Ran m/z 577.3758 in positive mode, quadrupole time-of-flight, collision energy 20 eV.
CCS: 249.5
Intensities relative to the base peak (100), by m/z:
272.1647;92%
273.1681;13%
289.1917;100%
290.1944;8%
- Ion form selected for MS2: [2M+H]+
- Give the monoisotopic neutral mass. 288.1838
- Best-fit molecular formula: C17H24N2O2
- Assign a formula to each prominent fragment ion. 289.1917 C17H25N2O2+, 272.1647 C17H22NO2+
- Propose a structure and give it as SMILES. COc1cccc2c1CCC2(N)C(=O)NC1CC(C)(C)C1
